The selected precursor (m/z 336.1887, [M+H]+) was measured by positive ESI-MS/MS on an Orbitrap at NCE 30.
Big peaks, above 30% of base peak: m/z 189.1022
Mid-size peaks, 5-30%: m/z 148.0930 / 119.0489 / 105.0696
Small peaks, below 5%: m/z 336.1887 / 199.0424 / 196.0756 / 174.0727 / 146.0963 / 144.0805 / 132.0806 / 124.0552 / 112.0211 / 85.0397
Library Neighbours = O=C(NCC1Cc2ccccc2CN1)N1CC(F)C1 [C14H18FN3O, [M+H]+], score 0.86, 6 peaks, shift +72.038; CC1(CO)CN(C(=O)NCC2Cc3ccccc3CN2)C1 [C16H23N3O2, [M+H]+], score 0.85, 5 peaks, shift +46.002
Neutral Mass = 335.1809
Formula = C18H23F2N3O
Groups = secondary amine, urea, benzene ring, piperidine
Smiles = O=C(NCC1Cc2ccccc2CN1)N1CCC2(CC1)CC2(F)F
